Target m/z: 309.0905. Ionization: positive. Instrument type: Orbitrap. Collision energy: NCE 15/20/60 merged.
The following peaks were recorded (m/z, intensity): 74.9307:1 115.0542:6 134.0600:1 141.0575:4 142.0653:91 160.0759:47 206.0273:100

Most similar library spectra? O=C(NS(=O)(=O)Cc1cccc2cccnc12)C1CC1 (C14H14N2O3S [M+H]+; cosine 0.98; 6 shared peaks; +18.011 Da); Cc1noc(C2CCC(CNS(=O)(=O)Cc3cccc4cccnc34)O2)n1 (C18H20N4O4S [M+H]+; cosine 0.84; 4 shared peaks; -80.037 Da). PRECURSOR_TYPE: [M+H]+. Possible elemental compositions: C14H16N2O4S (+0.5 ppm), C9H14ClF5N4 (+1.6 ppm), C8H19Cl2FN4O3 (+4.5 ppm), C12H21O5PS (-4.9 ppm); 36 CHNOPSFCl formulas within 5 ppm. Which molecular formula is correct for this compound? C14H16N2O4S. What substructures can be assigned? carboxylic acid, sulfonamide, benzene ring, pyridine. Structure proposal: CC(C(=O)O)N(C)S(=O)(=O)Cc1cccc2cccnc12.
